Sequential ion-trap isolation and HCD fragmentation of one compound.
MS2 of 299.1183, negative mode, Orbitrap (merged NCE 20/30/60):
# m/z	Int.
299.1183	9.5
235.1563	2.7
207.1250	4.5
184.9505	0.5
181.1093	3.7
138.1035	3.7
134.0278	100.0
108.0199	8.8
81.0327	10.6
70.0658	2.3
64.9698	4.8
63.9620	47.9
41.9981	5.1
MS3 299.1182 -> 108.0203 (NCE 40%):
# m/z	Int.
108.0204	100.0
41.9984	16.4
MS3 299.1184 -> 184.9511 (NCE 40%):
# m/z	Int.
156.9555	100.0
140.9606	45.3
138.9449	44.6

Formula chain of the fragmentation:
C12H19N4O3S- -(C8H17NO2S)-> C4H2N3O-
Give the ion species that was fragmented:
[M-H]-
Suggest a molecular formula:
C12H20N4O3S
What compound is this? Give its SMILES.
C1CS(=O)(=O)CCN1C(=O)Nc1cnn(C(C)(C)C)c1
